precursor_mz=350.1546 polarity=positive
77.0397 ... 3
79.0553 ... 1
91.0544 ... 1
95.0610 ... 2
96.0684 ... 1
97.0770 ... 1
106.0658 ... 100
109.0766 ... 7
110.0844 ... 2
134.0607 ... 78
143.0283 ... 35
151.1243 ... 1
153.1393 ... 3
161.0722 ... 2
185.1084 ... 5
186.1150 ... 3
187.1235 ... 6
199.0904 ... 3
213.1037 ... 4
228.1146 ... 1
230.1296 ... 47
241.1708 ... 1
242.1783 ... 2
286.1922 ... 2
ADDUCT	[M+H]+
FORMULA	C17H23N3O3S
SMILES	Cc1nc(S(=O)(=O)Cc2ccc(C(N)=O)cc2)n(CC(C)C)c1C
INSTRUMENT	Bruker timsTOF Pro 2
COLLISION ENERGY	40 eV
CCS	176.2
